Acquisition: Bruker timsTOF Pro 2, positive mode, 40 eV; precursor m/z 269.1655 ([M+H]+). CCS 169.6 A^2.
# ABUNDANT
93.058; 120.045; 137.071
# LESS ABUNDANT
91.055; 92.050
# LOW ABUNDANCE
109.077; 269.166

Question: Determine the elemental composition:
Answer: C17H20N2O
Question: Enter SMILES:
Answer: CC(C)(Cc1ccccc1)NC(=O)Cc1cccnc1
